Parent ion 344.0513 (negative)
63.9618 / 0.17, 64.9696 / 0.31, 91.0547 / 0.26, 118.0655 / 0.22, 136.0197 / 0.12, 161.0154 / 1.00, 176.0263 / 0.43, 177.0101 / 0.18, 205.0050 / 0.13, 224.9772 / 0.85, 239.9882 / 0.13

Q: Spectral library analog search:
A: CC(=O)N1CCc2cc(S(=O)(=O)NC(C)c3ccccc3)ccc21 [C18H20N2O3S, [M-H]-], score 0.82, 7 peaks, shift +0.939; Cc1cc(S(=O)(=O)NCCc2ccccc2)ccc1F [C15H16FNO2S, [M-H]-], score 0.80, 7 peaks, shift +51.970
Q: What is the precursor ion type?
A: [M-H]-
Q: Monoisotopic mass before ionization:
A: 345.0590
Q: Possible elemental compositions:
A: C18H16ClNO2S (-1.3 ppm), C10H18Cl2FN5OS (-2.1 ppm), C11H19Cl2FN3O2P (+2.8 ppm), C12H16F4NO2PS (+3.0 ppm), C8H16F4NO7P (-4.3 ppm); 52 CHNOPSFCl formulas within 5 ppm
Q: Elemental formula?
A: C18H16ClNO2S
Q: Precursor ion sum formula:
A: C18H15ClNO2S-
Q: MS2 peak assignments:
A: 239.9882 C10H7ClNO2S-, 224.9772 C10H6ClO2S-, 161.0154 C10H6Cl-, 118.0655 C8H8N-, 91.0547 C7H7-, 64.9696 HO2S-, 63.9618 O2S-
Q: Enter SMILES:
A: O=S(=O)(NCCc1ccccc1)c1ccc(Cl)c2ccccc12
Q: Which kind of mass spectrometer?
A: Orbitrap ID-X
Q: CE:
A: 60% (normalized)
